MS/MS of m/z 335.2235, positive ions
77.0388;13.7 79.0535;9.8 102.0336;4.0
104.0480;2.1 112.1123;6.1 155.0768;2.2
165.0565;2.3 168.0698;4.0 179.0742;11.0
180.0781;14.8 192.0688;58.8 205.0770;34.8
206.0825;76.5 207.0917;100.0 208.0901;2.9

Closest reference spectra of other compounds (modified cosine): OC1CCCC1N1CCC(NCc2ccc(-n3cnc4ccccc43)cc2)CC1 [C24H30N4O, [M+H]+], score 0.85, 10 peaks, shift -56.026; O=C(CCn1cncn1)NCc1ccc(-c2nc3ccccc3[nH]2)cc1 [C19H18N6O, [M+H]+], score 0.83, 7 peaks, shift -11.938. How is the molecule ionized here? [M+H]+. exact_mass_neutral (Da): 334.2157. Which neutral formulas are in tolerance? C21H26N4 (+1.4 ppm), C13H30N6O2S (+3.4 ppm), C20H30O4 (+5.4 ppm), C18H30N4S (-8.7 ppm), C21H31FS (+9.5 ppm); 21 CHNOPSFCl formulas within 10 ppm. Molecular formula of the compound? C21H26N4. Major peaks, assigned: 207.0917 C14H11N2+; 206.0825 C14H10N2+; 205.0770 C14H9N2+; 192.0688 C13H8N2+; 112.1123 C7H14N+; 102.0336 C7H4N+; 79.0535 C6H7+; 77.0388 C6H5+. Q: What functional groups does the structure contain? secondary amine, tertiary amine, benzene ring, piperidine, imidazole. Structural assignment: CCN1CCC(NCc2ccc(-n3cnc4ccccc43)cc2)CC1. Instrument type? Bruker timsTOF Pro 2. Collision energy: 60 eV. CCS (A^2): 190.5.
